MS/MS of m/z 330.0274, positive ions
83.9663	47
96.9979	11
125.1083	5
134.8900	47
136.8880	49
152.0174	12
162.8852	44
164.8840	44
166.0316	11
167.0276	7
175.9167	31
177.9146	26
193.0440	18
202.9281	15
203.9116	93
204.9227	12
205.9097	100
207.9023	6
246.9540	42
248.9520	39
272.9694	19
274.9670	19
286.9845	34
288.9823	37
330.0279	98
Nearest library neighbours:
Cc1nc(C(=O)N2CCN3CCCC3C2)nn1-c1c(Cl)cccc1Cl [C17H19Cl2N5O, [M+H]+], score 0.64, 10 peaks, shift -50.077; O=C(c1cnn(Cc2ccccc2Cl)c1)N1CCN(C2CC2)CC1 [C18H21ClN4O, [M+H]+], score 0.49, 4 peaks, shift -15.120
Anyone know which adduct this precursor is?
[M+H]+
Neutral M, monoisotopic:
329.0197
What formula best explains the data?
C12H16BrN3OS
Annotated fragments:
286.9845 C10H12BrN2OS+, 272.9694 C9H10BrN2OS+, 246.9540 C7H8BrN2OS+, 203.9116 C5H3BrNOS+, 202.9281 C5H4BrN2S+, 193.0440 C9H9N2OS+, 175.9167 C4H3BrNS+, 152.0174 C7H6NOS+
Substructure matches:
amide, tertiary amine, piperazine, thiazole, aryl bromide
Structure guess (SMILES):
Cc1nc(C(=O)N2CCN(C3CC3)CC2)c(Br)s1
Instrument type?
Bruker timsTOF Pro 2
Which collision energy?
20/40/60 eV combined
CCS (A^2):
166.9
